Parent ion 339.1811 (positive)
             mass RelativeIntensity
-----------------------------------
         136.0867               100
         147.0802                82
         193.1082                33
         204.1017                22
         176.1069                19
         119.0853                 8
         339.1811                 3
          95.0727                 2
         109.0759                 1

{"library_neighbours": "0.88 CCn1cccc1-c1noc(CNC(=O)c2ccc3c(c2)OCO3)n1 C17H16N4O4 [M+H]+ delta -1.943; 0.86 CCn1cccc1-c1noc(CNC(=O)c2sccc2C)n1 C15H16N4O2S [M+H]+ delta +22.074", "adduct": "[M+H]+", "candidate_formulas": "C19H30OS2 (0.0 ppm), C15H27FO7 (-0.8 ppm), C19H22N4O2 (-1.3 ppm), C12H19FN10O (+3.2 ppm), C12H27FN6S2 (+4.6 ppm); 20 CHNOPSFCl formulas within 5 ppm", "formula": "C19H22N4O2", "smiles": "CCn1cccc1-c1noc(CNC(=O)CCc2cccc(C)c2)n1", "instrument": "Orbitrap ID-X", "collision_energy": "20% (normalized)"}
